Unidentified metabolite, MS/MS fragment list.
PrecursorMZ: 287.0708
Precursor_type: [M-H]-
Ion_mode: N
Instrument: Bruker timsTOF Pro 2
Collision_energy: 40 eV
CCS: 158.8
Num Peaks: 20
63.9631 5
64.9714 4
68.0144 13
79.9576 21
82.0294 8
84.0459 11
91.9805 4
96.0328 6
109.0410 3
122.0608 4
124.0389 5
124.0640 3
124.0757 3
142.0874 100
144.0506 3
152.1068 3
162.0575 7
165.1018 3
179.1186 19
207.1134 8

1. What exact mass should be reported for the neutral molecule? 288.0780
2. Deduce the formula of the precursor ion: C11H15N2O5S-
3. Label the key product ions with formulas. 142.0874 C7H12NO2-, 84.0459 C4H6NO-, 82.0294 C4H4NO-, 79.9576 O3S-, 68.0144 C3H2NO-
4. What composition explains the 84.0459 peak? C4H6NO-
5. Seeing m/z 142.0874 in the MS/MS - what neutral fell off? C4H3NO3S
6. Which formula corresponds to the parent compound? C11H16N2O5S
7. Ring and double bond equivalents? 5
8. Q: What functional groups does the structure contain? carboxylic acid; sulfonamide; piperidine
9. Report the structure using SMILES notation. O=C(O)CC1CCCCN1S(=O)(=O)Cc1ccon1
